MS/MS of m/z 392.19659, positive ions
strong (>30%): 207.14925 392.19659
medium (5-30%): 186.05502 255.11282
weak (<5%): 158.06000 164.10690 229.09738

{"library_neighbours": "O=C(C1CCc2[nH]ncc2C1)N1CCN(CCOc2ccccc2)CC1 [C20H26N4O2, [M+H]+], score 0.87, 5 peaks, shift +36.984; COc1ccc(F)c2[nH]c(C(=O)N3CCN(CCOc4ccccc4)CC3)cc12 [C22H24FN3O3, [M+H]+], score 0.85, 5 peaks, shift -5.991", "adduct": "[M+H]+", "neutral_mass": "391.1896", "candidate_formulas": "C23H25N3O3 (-0.7 ppm), C15H27ClFN7O2 (-1.4 ppm), C16H25N9OS (-2.5 ppm), C16H30FN5OS2 (+4.4 ppm); 37 CHNOPSFCl formulas within 5 ppm", "formula": "C23H25N3O3", "fragments": "255.11282 C15H15N2O2+, 207.14925 C12H19N2O+, 186.05502 C11H8NO2+", "smiles": "CCOc1ccccc1N1CCN(C(=O)Cc2cc3ccccc3c(=O)[nH]2)CC1", "instrument": "Orbitrap ID-X", "collision_energy": "NCE 20%"}
